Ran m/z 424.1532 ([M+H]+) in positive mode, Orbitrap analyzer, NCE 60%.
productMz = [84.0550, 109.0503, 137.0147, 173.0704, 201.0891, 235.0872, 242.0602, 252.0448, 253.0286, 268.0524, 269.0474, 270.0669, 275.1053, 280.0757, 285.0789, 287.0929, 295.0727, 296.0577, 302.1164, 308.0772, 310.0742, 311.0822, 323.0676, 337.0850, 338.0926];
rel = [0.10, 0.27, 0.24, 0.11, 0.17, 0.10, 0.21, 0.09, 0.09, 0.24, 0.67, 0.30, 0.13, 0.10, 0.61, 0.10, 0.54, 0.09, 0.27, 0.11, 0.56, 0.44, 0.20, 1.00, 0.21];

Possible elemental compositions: C22H22ClN5O2 (-0.7 ppm), C17H19F2N7O4 (-1.7 ppm), C27H21NO4 (-2.7 ppm); 86 CHNOPSFCl formulas within 5 ppm
Formula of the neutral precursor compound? C22H22ClN5O2
Report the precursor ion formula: C22H23ClN5O2+
Fragment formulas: 337.0850 C18H14ClN4O+; 310.0742 C17H13ClN3O+; 285.0789 C16H14ClN2O+
Compound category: Organoheterocyclic compounds > Benzodiazepines > 1,4-benzodiazepines
Suggested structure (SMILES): c1cc(C2=NC(CC(=O)NCC)c3nnc(C)n3-c3ccc(OC)cc32)ccc1Cl
